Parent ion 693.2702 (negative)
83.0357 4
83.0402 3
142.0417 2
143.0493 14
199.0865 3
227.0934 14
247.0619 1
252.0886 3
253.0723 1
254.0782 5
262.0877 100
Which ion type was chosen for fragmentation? [2M-H]-. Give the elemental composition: C19H17N5O2. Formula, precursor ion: C38H33N10O4-. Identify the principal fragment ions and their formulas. 262.0877 C17H12NO2-, 227.0934 C12H11N4O-, 143.0493 C10H7O-, 83.0357 C2H3N4-. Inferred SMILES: CC1=C(C(=O)Nc2ccccc2)C(c2cccc(O)c2)n2ncnc2N1. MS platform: Bruker timsTOF Pro 2. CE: 60 eV. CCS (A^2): 251.2.
